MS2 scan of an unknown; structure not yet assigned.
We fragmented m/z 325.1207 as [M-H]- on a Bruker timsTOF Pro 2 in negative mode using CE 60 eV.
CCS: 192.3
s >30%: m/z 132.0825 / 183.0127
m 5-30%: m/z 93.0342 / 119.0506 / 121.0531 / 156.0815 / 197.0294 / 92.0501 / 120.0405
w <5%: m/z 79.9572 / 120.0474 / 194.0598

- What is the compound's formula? C18H18N2O4
- What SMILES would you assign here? OC(=O)C1c2ccoc2CCN1C(=O)c1ccc(C2CC2)nc1C
